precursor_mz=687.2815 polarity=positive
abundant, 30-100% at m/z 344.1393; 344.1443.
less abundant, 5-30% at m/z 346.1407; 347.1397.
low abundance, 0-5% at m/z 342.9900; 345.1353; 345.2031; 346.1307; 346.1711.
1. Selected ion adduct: [2M+H]+
2. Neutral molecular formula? C18H21N3O2S
3. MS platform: Bruker timsTOF Pro 2
4. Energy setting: 20 eV
